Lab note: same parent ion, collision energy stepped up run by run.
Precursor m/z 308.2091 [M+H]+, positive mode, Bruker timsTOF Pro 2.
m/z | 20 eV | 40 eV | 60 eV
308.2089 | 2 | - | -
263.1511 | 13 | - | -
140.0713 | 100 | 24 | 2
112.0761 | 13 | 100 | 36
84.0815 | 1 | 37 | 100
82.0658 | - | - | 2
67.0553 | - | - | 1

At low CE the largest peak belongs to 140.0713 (C7H10NO2+); by high CE, 84.0815 (C5H10N+) is largest.
{"fragments": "263.1511 C13H19N4O2+, 140.0713 C7H10NO2+, 112.0761 C6H10NO+, 84.0815 C5H10N+", "formula": "C15H25N5O2", "smiles": "CN(C)C(CNC(=O)CN1CCCCC1=O)c1cnn(C)c1", "name": "N-[2-(dimethylamino)-2-(1-methyl-1H-pyrazol-4-yl)ethyl]-2-(2-oxopiperidin-1-yl)acetamide"}
